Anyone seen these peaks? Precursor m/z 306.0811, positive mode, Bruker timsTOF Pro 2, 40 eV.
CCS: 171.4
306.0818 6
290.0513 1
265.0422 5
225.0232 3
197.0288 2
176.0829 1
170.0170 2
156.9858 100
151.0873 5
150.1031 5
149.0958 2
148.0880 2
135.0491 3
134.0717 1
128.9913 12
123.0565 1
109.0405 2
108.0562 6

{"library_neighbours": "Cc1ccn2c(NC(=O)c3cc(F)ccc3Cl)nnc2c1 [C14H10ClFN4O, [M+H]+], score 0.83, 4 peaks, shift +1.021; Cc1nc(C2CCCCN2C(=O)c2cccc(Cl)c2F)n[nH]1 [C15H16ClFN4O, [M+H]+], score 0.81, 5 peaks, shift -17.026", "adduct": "[M+H]+", "candidate_formulas": "C15H13ClFN3O (+2.3 ppm), C8H16FNO10 (-6.6 ppm), C12H11N5O5 (-7.2 ppm); 51 CHNOPSFCl formulas within 10 ppm", "formula": "C15H13ClFN3O", "fragments": "265.0422 C12H9ClFN3O+; 156.9858 C7H3ClFO+; 150.1031 C8H12N3+; 128.9913 C6H3ClF+", "smiles": "O=C(Nc1cnc(CC2CC2)nc1)c1cc(F)ccc1Cl"}
